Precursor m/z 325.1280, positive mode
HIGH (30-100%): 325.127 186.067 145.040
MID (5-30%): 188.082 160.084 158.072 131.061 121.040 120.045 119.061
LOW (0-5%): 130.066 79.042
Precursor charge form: [M+H]+
Which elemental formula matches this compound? C15H15F3N4O
MS2 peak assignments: 188.082 C10H10N3O+; 186.067 C10H8N3O+; 158.072 C9H8N3+; 145.040 C8H5N2O+; 121.040 C6H5N2O+
What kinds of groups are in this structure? amide, pyridine, pyrrolidine, pyrazole, trifluoromethyl
Elucidated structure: c1cc(-n2ncc(C(=O)N3CCC(C(F)(F)F)C3)c2C)ccn1
MS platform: Bruker timsTOF Pro 2
Energy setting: 40 eV
Collision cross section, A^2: 178.2
